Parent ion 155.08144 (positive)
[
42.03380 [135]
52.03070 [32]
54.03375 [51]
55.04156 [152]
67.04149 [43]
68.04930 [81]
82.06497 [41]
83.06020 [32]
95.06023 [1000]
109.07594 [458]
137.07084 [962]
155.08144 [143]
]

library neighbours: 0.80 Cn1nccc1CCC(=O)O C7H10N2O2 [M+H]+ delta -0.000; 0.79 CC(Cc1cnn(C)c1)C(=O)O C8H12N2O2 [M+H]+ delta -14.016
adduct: [M+H]+
formula: C7H10N2O2
fragments: 137.07084 C7H9N2O+; 109.07594 C6H9N2+; 95.06023 C5H7N2+
rdbe: 4
smiles: c1cc(CCC(=O)O)nn1C
instrument: Orbitrap ID-X, MSn scans merged into one pseudo-MS2
collision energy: merged NCE 15/20/40/60
